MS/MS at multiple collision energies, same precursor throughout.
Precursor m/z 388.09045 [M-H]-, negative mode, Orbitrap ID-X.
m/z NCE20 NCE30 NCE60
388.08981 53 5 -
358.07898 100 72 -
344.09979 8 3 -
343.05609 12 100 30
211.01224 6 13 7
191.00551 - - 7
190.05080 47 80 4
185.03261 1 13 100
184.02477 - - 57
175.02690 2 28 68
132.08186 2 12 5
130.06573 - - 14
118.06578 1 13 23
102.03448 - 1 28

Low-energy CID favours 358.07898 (C18H11F3N3O2-), whereas high-energy CID favours 185.03261 (C8H4F3N2-).
1. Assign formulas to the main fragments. 358.07898 C18H11F3N3O2-; 211.01224 C9H2F3N2O-; 190.05080 C10H8NO3-; 185.03261 C8H4F3N2-; 184.02477 C8H3F3N2-; 132.08186 C9H10N-; 130.06573 C9H8N-; 118.06578 C8H8N-
2. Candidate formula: C19H14F3N3O3
3. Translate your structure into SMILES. CN1C(=O)N(c2ccc(C#N)c(C(F)(F)F)c2)C(=O)C1(CO)c1ccccc1
